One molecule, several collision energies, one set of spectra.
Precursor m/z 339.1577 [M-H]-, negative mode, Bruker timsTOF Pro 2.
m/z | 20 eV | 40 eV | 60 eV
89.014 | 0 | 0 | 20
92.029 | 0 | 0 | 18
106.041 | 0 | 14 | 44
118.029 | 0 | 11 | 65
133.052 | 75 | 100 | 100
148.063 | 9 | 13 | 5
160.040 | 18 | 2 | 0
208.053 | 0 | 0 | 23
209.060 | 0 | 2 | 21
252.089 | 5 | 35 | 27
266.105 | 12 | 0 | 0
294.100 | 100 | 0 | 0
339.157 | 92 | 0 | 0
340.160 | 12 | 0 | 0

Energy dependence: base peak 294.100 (C15H12N5O2-) at low CE -> 133.052 (C6H5N4-) at high CE.
fragments: 294.100 C15H12N5O2-; 266.105 C14H12N5O-; 252.089 C13H10N5O-; 160.040 C9H6NO2-; 148.063 C6H6N5-; 133.052 C6H5N4-; 118.029 C7H4NO-; 92.029 C6H4O-
formula: C17H20N6O2
smiles: Cc1nc2ccc(NCc3cccc(OCC(=O)N(C)C)c3)nn2n1
